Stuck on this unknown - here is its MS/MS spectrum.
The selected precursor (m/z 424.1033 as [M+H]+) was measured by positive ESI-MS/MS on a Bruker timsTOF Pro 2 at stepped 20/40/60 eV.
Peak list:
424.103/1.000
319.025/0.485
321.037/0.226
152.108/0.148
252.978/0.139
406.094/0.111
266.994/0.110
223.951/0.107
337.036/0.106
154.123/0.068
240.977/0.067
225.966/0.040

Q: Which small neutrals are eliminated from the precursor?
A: H2O (water) to 406.094
Q: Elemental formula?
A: C19H23BrFN3O2
Q: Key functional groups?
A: alcohol, tertiary amine, aniline nitrogen, benzene ring, pyridine, piperidine, morpholine
Q: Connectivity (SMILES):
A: N1(c2ccc3cc(Br)c(F)cc3n2)CCC(O)(CN2CCOCC2)CC1
